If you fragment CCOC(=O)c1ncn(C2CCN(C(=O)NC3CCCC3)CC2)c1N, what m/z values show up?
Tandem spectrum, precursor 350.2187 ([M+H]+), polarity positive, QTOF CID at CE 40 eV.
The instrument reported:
# major
84.081
# moderate
110.035, 110.060, 193.110, 195.150, 304.177
# minor
122.036, 127.087, 151.062
